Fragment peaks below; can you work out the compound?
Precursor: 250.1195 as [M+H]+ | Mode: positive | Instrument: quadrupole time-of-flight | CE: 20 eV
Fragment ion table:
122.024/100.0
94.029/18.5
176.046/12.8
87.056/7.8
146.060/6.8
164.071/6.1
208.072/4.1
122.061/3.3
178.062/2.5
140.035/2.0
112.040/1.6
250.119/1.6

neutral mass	249.1113
formula	C12H15N3O3
smiles	COCc1noc(-c2ncccc2OC(C)C)n1
name	2-[3-(methoxymethyl)-1,2,4-oxadiazol-5-yl]-3-(propan-2-yloxy)pyridine
